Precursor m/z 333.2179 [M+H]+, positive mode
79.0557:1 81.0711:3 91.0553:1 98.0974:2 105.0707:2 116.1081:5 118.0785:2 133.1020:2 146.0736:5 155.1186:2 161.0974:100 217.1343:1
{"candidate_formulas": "C19H28N2O3 (+1.9 ppm), C14H29ClN6O (+4.5 ppm), C13H29N6O2P (+5.0 ppm); 19 CHNOPSFCl formulas within 10 ppm", "formula": "C19H28N2O3", "precursor_ion": "C19H29N2O3+", "fragments": "161.0974 C11H13O+; 146.0736 C10H10O+; 116.1081 C6H14NO+; 81.0711 C6H9+", "groups": "amide; alcohol; benzene ring", "smiles": "CC(C)(C)c1ccc(C(=O)NCC(=O)NC2CCCC2CO)cc1", "instrument": "Bruker timsTOF Pro 2", "collision_energy": "40 eV", "ccs": "194.7"}
